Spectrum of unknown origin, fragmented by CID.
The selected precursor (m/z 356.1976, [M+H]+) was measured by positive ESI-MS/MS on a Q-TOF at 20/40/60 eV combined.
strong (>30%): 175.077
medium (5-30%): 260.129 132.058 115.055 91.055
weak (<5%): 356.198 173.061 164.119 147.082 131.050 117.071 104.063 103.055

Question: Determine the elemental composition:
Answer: C20H25N3O3
Question: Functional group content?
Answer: amide, methoxy, benzene ring, pyrazole
Question: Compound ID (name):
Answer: 3-cyclopropyl-N-[(2R,3S)-2-(1,5-dimethyl-1H-pyrazol-4-yl)oxolan-3-yl]-4-methoxybenzamide
Question: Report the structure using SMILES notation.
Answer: COc1ccc(C(=O)NC2CCOC2c2cnn(C)c2C)cc1C1CC1
